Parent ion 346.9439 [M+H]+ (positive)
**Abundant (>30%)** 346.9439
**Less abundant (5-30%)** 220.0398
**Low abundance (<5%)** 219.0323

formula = C11H8ClIN2O
fragments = 220.0398 C11H9ClN2O+; 219.0323 C11H8ClN2O+
rdbe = 8
smiles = Cc1nc(I)ccc1Oc1ccnc(Cl)c1
name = 3-((2-chloropyridin-4-yl)oxy)-6-iodo-2-methylpyridine
instrument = Orbitrap ID-X
collision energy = NCE 20%
